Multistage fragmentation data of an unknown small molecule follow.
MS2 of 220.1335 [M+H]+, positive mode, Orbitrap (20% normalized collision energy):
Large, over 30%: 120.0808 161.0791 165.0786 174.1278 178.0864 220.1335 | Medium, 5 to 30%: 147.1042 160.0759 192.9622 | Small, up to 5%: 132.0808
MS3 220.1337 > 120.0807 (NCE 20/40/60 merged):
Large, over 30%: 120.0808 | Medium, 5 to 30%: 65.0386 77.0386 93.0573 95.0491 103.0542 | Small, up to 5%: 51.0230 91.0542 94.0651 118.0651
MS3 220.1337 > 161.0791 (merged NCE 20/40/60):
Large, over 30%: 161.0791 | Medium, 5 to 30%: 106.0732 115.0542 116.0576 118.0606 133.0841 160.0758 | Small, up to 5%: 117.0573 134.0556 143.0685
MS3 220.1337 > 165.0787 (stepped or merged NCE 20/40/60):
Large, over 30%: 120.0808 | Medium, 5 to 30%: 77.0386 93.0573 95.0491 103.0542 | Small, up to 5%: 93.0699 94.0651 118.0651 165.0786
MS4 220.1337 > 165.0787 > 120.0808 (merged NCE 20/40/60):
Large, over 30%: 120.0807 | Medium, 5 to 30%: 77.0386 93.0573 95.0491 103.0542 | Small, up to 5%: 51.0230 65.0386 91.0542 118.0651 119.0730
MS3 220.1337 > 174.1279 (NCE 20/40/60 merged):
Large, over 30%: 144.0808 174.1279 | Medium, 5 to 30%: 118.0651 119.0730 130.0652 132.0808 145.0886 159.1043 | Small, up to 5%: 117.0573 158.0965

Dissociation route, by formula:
C13H18NO2+ -(C5H8O2)-> C8H10N+
C13H18NO2+ -(C4H7)-> C9H11NO2+ -(CHO2)-> C8H10N+
C13H18NO2+ -(CH2O2)-> C12H16N+
1. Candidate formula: C13H17NO2
2. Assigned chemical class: Phenylpropanoids and polyketides / Phenylpropanoic acids
3. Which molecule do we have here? alminoprofen
4. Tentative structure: C=C(C)CNc1ccc(C(C)C(=O)O)cc1
